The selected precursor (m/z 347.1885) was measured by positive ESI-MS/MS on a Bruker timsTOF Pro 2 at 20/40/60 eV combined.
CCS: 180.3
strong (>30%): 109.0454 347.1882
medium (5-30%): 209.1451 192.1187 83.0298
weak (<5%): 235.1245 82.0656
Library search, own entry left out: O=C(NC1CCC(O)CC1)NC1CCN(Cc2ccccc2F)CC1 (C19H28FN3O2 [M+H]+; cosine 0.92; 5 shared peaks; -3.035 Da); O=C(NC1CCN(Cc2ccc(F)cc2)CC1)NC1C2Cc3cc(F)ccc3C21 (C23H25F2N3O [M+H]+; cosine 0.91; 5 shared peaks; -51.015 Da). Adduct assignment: [M+H]+. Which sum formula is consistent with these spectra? C18H23FN4O2. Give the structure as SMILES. Cc1cc(CNC(=O)NC2CCN(Cc3ccc(F)cc3)CC2)on1.
